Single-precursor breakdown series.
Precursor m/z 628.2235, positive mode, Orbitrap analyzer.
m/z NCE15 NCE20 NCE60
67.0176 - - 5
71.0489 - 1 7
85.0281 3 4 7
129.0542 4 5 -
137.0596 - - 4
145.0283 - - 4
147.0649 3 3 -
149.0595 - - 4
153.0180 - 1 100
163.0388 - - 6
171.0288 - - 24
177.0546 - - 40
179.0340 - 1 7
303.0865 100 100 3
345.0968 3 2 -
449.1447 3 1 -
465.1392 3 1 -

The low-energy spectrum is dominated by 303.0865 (C16H15O6+), the high-energy spectrum by 153.0180 (C7H5O4+).
PRECURSOR_TYPE: [M+NH4]+
Provide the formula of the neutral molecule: C28H34O15
Pathway/superclass/class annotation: Shikimates and Phenylpropanoids; Flavonoids
Can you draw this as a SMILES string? COc1ccc(C2CC(=O)c3c(O)cc(OC4OC(COC5OC(C)C(O)C(O)C5O)C(O)C(O)C4O)cc3O2)cc1O
Which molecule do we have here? hesperidin
Which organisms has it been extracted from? Citrus reticulata, Citrus deliciosa, Citrus unshiu, Citrus maxima, among others
